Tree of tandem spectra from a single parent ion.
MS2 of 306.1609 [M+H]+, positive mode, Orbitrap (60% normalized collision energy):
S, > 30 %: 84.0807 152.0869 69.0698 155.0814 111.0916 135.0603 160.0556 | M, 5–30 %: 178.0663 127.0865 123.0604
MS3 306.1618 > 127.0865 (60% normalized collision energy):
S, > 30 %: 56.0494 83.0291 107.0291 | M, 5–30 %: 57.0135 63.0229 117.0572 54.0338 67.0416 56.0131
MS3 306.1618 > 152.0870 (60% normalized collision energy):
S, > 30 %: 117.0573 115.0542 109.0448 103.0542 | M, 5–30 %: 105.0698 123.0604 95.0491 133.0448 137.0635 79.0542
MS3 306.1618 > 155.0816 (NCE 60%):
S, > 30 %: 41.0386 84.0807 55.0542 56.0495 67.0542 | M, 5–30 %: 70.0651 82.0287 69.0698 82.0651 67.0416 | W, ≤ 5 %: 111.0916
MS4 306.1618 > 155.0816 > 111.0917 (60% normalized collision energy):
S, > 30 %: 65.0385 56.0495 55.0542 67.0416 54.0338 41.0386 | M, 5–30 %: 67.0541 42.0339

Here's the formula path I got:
C16H21FN3O2+ -(C10H10FNO)-> C6H11N2O+
C16H21FN3O2+ -(C7H10N2O2)-> C9H11FN+
C16H21FN3O2+ -(C9H10FN)-> C7H11N2O2+ -(CO2)-> C6H11N2+
formula: C16H20FN3O2
smiles: O=C1NCCCCC1NC(=O)N1CCc2c(F)cccc2C1
